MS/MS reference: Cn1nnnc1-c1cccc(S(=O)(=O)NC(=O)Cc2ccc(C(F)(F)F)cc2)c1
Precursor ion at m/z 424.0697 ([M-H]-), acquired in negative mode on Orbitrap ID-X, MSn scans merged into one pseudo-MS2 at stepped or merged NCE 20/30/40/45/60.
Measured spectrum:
mz=131.049; intensity=100 | mz=117.046; intensity=70 | mz=181.008; intensity=69 | mz=104.038; intensity=68 | mz=159.042; intensity=35; annotation=C8H6F3- | mz=210.034; intensity=28 | mz=424.070; intensity=22; annotation=C17H13F3N5O3S- | mz=77.965; intensity=17; annotation=NO2S- | mz=195.011; intensity=10 | mz=367.037; intensity=9 | mz=116.038; intensity=8 | mz=61.971; intensity=8; annotation=NOS- | mz=132.033; intensity=7 | mz=79.981; intensity=6; annotation=H2NO2S- | mz=78.973; intensity=6; annotation=HNO2S- | mz=63.962; intensity=4; annotation=O2S-
